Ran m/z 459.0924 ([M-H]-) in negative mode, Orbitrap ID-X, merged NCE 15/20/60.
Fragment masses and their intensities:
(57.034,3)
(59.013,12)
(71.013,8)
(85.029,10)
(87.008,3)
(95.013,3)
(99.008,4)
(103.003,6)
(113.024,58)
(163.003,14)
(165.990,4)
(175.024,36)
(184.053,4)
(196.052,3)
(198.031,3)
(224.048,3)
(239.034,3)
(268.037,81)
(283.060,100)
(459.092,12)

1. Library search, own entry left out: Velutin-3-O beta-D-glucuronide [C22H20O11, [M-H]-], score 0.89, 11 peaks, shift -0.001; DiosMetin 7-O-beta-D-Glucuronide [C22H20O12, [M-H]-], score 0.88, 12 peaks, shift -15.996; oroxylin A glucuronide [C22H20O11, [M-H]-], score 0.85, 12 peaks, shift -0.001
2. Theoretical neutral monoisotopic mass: 460.1006
3. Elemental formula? C22H20O11
4. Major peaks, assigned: 283.060 C16H11O5-; 268.037 C15H8O5-; 175.024 C6H7O6-; 113.024 C5H5O3-; 103.003 C3H3O4-; 85.029 C4H5O2-; 71.013 C3H3O2-; 59.013 C2H3O2-
5. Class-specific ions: 175.024 = glucuronate minus water; 113.024 = hexuronic-acid or hexose ring fragment; 59.013 = acetate or sugar cross-ring ion
6. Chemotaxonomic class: Phenylpropanoids and polyketides > Flavonoids > Flavonoid glycosides
7. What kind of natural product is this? Shikimates and Phenylpropanoids; Flavonoids
8. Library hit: Wogonoside
9. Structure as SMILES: COc1c(OC2OC(C(=O)O)C(O)C(O)C2O)cc(O)c2c(=O)cc(-c3ccccc3)oc12
10. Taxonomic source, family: Lamiaceae
